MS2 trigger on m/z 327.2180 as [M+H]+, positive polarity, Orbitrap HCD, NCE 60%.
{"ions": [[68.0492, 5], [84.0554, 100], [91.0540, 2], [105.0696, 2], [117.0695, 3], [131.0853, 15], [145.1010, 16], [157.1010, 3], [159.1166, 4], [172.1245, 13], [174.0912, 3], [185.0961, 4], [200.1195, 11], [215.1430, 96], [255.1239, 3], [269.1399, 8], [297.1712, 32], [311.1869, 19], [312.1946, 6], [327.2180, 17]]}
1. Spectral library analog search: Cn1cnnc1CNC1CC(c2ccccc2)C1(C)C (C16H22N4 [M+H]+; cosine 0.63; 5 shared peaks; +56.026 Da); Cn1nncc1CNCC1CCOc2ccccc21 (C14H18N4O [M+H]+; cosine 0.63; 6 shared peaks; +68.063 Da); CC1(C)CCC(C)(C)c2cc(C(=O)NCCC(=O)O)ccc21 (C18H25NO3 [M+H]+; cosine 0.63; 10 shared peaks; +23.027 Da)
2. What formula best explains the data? C19H26N4O
3. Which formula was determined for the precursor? C19H27N4O+
4. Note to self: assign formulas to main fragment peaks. 311.1869 C18H23N4O+, 297.1712 C17H21N4O+, 215.1430 C15H19O+, 145.1010 C11H13+, 84.0554 C3H6N3+
5. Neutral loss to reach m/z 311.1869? CH4
6. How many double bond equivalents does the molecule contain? 9
7. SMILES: C(=O)(NCc1cnnn1C)c1ccc2c(c1)C(C)(C)CCC2(C)C
